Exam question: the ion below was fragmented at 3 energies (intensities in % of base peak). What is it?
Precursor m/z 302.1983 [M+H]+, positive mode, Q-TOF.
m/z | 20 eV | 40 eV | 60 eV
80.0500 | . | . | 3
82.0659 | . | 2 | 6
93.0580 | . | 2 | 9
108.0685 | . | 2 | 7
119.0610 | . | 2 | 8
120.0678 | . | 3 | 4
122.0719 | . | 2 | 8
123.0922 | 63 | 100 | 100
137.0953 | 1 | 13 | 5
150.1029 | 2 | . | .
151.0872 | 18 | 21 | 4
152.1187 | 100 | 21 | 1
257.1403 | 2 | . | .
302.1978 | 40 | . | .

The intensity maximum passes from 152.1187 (C8H14N3+) at low energy to 123.0922 (C7H11N2+) at high energy.
{"fragments": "152.1187 C8H14N3+, 151.0872 C8H11N2O+, 123.0922 C7H11N2+", "formula": "C16H23N5O", "smiles": "Cc1nn(C)c(C)c1CC(=O)N(C)c1cccnc1N(C)C", "name": "N-[2-(dimethylamino)pyridin-3-yl]-N-methyl-2-(1,3,5-trimethyl-1H-pyrazol-4-yl)acetamide"}
